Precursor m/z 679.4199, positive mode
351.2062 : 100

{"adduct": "[2M+Na]+", "formula": "C20H28N2O2", "instrument": "Bruker timsTOF Pro 2", "collision_energy": "20 eV", "ccs": "264.3"}
